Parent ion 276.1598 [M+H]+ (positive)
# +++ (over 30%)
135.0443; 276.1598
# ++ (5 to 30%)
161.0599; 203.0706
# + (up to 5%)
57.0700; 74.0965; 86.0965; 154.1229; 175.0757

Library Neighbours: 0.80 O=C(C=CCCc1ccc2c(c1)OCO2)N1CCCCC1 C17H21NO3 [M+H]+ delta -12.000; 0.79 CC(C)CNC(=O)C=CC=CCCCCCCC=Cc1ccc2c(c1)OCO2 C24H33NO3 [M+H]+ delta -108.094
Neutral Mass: 275.1521
Candidate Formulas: C9H21N7OS (-1.1 ppm), C16H21NO3 (+1.4 ppm), C13H22FNO4 (-2.8 ppm); 5 CHNOPSFCl formulas within 5 ppm
Formula: C16H21NO3
Fragments: 203.0706 C12H11O3+; 161.0599 C10H9O2+; 135.0443 C8H7O2+; 86.0965 C5H12N+; 74.0965 C4H12N+
Rdbe: 7
Class: Organoheterocyclic compounds / Benzodioxoles
Smiles: CC(C)CNC(=O)CCC=Cc1ccc2c(c1)OCO2
Name: (4E)-N-Isobutyl-5-(1,3-benzodioxol-5-yl)-4-pentenamide
Instrument: Orbitrap ID-X
Collision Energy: NCE 20
